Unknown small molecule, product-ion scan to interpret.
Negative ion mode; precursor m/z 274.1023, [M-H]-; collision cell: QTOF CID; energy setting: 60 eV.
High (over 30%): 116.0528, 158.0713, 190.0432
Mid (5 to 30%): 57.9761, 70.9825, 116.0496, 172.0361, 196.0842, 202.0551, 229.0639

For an [M-H]- ion, the uncharged species has mass 274.1023 + 1.0073 = 275.1096 Da.
Within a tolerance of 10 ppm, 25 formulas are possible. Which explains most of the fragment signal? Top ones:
C14H17N3OS +1.2 ppm, 97%
C12H22NO2PS -4.8 ppm, 88%
C13H22ClNOS -5.4 ppm, 76%
C7H14FN9S +6.9 ppm, 97%
C14H14FN3O2 +9.3 ppm, 73%
C7H14FN9S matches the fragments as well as C14H17N3OS; still, the formula is C14H17N3OS (+1.2 ppm, RDBE 8).
Peak-by-peak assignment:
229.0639 C12H11N3S-, loss of C2H5O
190.0432 C9H8N3S-, loss of C5H8O
158.0713 C9H8N3-, loss of C5H8OS
Substructures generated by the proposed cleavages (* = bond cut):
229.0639 *CC(*)CSc1nnc(-c2ccc(C)cc2)[nH]1
190.0432 *Sc1nnc(-c2ccc(C)cc2)[nH]1
158.0713 *c1nnc(-c2ccc(C)cc2)[nH]1
Hit: 3-(4-methylphenyl)-5-{[(oxolan-2-yl)methyl]sulfanyl}-4H-1,2,4-triazole, C14H17N3OS, Cc1ccc(-c2nnc(SCC3CCCO3)[nH]2)cc1
Configuration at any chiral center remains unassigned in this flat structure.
